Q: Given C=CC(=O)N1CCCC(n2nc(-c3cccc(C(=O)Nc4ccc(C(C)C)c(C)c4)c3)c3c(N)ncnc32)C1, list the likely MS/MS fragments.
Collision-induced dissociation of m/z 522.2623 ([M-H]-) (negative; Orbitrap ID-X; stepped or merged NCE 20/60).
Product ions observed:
ProductMz	RA %	Ion
58.0312	2
140.0505	2	C10H6N-
183.0673	22	C10H7N4-
208.0625	3	C11H6N5-
209.0702	3	C11H7N5-
210.0780	57	C11H8N5-
347.1609	3	C19H19N6O-
358.1656	44
385.1766	9	C22H21N6O-
522.2599	100	C30H32N7O2-
